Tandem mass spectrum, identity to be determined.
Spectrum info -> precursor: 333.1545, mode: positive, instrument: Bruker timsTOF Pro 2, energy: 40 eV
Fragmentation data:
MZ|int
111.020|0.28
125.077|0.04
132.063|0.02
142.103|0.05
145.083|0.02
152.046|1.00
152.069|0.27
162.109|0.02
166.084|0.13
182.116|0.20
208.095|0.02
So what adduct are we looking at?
[M+H]+
Monoisotopic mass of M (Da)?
332.1460
What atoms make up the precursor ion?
C14H20F3N4O2+
Label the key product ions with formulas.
182.116 C8H15F3N+, 152.069 C6H9F3N+, 152.046 C6H6N3O2+
m/z 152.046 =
C6H6N3O2+
Neutral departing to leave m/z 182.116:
C6H5N3O2
Neutral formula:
C14H19F3N4O2
Calculate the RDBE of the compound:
6
Identify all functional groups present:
methoxy, urea, piperidine, pyrimidine, trifluoromethyl
Output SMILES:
C1N(C(=O)Nc2cc(OC)ncn2)CCC(C(F)(F)F)C1(C)C
